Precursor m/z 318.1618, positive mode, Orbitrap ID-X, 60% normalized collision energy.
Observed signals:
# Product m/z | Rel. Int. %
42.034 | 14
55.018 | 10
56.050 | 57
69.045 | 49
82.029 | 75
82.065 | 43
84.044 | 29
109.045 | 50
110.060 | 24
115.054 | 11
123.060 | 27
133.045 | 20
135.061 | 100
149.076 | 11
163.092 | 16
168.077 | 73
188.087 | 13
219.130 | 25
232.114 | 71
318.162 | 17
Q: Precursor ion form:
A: [M+H]+
Q: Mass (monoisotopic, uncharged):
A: 317.1540
Q: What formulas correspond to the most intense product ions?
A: 168.077 C7H10N3O2+; 135.061 C9H8F+; 56.050 C3H6N+
Q: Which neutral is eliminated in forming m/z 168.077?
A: C10H11F
Q: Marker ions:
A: 109.045 = fluorobenzyl
Q: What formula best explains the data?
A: C17H20FN3O2
Q: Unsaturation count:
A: 9
Q: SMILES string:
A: Cn1c(N2CCC(c3cccc(F)c3)CC2)cc(=O)n(C)c1=O
